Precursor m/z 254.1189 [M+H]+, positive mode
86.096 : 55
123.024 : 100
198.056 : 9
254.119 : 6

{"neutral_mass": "253.1114", "formula": "C13H16FNO3", "fragments": "198.056 C9H9FNO3+, 123.024 C7H4FO+, 86.096 C5H12N+", "rdbe": "6", "smiles": "CCC(C)N(CC(=O)O)C(=O)c1ccc(F)cc1", "instrument": "Orbitrap ID-X", "collision_energy": "NCE 15"}
